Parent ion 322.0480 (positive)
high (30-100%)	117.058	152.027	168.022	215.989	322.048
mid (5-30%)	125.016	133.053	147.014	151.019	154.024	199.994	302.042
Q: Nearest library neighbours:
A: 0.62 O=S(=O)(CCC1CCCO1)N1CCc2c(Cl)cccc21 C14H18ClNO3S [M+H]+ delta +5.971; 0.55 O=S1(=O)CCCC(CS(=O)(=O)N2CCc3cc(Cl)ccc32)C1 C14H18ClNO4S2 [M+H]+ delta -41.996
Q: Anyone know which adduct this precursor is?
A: [M+H]+
Q: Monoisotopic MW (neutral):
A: 321.0402
Q: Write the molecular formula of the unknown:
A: C13H14ClF2NO2S
Q: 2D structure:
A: O=S(=O)(CC1CC(F)(F)C1)N1CCc2cc(Cl)ccc21
Q: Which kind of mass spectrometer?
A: Bruker timsTOF Pro 2
Q: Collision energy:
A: stepped 20/40/60 eV
Q: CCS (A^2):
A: 167.2
